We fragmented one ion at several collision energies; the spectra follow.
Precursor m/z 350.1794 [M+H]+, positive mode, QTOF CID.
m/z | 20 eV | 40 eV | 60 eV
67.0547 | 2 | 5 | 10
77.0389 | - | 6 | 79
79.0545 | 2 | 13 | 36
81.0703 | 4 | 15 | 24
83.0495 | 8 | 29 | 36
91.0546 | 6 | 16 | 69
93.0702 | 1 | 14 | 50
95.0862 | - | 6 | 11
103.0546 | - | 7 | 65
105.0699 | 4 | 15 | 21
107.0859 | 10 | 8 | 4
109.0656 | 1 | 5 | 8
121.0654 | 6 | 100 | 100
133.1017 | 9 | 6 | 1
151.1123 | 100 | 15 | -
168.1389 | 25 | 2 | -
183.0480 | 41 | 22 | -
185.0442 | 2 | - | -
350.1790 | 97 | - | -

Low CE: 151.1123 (C10H15O+) most intense. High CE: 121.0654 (C8H9O+) most intense.
FRAGMENTS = 183.0480 C9H11O2S+, 168.1389 C10H18NO+, 151.1123 C10H15O+, 121.0654 C8H9O+, 105.0699 C8H9+, 103.0546 C8H7+, 95.0862 C7H11+, 93.0702 C7H9+
FORMULA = C19H27NO3S
SMILES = c1cc(S(C)(=O)=O)ccc1C(C)NC1C2CCOC2C12CCCC2
